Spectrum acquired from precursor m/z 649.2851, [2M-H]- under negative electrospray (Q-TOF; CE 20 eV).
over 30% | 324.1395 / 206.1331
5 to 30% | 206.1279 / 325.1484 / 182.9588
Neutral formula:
C15H23N3O3S
Structure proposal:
C1C(n2nc(C3CC3)cc2NC(=O)CC(C)C)CCS1(=O)=O
What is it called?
N-[3-cyclopropyl-1-(1,1-dioxo-1lambda6-thiolan-3-yl)-1H-pyrazol-5-yl]-3-methylbutanamide
